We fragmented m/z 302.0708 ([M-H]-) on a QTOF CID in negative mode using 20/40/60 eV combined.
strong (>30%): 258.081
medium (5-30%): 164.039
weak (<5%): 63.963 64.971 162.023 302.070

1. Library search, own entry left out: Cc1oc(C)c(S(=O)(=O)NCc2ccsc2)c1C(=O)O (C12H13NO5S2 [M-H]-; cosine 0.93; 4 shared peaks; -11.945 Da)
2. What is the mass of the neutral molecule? 303.0777
3. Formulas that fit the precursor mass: C12H17NO6S (+1.4 ppm), C7H18ClN5O4S (+4.2 ppm), C9H16ClF2N3O4 (-5.5 ppm), C8H19ClFN5S2 (+8.7 ppm), C8H19ClN3O5P (+9.9 ppm); 51 CHNOPSFCl formulas within 10 ppm
4. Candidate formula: C12H17NO6S
5. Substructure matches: carboxylic acid, sulfonamide, morpholine, furan
6. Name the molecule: 2-{4-[(2,5-dimethylfuran-3-yl)sulfonyl]morpholin-3-yl}acetic acid
7. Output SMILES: Cc1cc(S(=O)(=O)N2CCOCC2CC(=O)O)c(C)o1
